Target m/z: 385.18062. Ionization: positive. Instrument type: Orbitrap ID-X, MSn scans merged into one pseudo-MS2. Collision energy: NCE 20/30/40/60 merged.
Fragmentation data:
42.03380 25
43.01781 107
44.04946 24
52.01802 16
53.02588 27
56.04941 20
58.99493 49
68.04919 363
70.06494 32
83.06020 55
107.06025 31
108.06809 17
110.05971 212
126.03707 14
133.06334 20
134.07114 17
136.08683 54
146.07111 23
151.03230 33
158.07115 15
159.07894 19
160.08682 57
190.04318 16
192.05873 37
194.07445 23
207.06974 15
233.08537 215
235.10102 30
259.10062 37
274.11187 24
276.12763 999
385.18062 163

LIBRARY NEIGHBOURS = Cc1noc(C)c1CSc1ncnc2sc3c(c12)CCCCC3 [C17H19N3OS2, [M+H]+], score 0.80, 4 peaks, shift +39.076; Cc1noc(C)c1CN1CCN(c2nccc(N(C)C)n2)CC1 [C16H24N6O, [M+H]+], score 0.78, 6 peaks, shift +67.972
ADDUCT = [M+H]+
FORMULA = C19H24N6OS
PRECURSOR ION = C19H25N6OS+
SMILES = Cc1nc(C)c(-c2ccc(N3CCN(Cc4c(C)noc4C)CC3)nn2)s1
